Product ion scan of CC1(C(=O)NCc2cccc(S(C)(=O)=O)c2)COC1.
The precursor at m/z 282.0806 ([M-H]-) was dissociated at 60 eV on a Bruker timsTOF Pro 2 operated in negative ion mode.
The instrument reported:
over 30% at m/z 63.962 [O2S-], 78.986 [CH3O2S-].
5 to 30% at m/z 92.028 [C6H4O-], 104.051 [C7H6N-], 116.051 [C8H6N-], 131.038 [C8H5NO-], 155.016 [C7H7O2S-].
up to 5% at m/z 114.036 [C8H4N-], 115.043 [C8H5N-], 118.030, 132.047 [C8H6NO-], 161.009, 165.997 [C7H4NO2S-].
